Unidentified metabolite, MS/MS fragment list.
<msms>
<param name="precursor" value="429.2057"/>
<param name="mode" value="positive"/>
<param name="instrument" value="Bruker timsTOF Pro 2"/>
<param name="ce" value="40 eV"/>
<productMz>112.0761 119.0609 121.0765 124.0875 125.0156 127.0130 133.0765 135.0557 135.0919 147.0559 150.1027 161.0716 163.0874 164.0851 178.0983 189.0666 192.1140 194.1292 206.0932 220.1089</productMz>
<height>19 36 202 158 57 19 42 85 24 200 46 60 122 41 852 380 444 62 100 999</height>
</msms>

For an [M+H]+ ion, the uncharged species has mass 429.2057 - 1.0073 = 428.1984 Da.
Of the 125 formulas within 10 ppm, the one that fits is C23H29ClN4O2 (+1.2 ppm, RDBE 11).
The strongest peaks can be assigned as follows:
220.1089 C11H14N3O2+, loss of C12H16ClN
206.0932 C10H12N3O2+, loss of C13H18ClN
192.1140 C10H14N3O+, loss of C13H16ClNO
189.0666 C10H9N2O2+, loss of C13H21ClN2
178.0983 C9H12N3O+, loss of C14H18ClNO
163.0874 C9H11N2O+, loss of C14H19ClN2O
147.0559 C8H7N2O+, loss of C15H23ClN2O
124.0875 C6H10N3+, loss of C17H20ClNO2
121.0765 C7H9N2+, loss of C16H21ClN2O2
Each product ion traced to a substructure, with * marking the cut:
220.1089 *C(=O)C1CCC(=O)N(C)C1c1cnn(C)c1
192.1140 *C1CCC(=O)N(C)C1c1cnn(C)c1
124.0875 *C(c1cnn(C)c1)N(*)C
The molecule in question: N-{[1-(3-chlorophenyl)cyclopentyl]methyl}-1-methyl-2-(1-methyl-1H-pyrazol-4-yl)-6-oxopiperidine-3-carboxamide (C23H29ClN4O2), SMILES CN1C(=O)CCC(C(=O)NCC2(c3cccc(Cl)c3)CCCC2)C1c1cnn(C)c1.
